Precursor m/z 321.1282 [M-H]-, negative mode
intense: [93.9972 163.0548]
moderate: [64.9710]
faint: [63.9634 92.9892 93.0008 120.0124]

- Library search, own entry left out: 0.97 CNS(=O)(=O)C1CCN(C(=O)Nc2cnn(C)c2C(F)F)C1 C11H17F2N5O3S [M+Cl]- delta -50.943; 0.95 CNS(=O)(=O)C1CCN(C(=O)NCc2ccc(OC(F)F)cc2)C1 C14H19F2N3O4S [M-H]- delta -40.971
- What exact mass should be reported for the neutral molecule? 322.1351
- Formula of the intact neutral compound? C16H22N2O3S
- MS2 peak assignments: 163.0548 C5H11N2O2S-; 93.9972 CH4NO2S-; 64.9710 HO2S-
- Predicted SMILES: CNS(=O)(=O)C1CCN(C(=O)Cc2ccc3c(c2)CCC3)C1
- Instrument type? Bruker timsTOF Pro 2
- CE: 40 eV
- CCS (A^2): 180.6
